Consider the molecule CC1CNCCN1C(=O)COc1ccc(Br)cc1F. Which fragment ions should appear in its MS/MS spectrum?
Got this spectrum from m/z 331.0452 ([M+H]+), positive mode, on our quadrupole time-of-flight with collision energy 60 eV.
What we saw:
68.0494 277 C4H6N+
70.0660 206 C4H8N+
82.0655 399 C5H8N+
85.0527 949 C4H7NO+
85.0764 295 C4H9N2+
94.0217 341 C6H3F+
96.0376 999 C6H5F+
101.1077 239 C5H13N2+
124.0333 171 C7H5FO+
126.0373 172
131.0616 599
146.0602 169
154.9499 163
169.9373 245
172.9408 545 C6H3BrF+
202.9500 365 C7H5BrFO+
CCS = 168.9
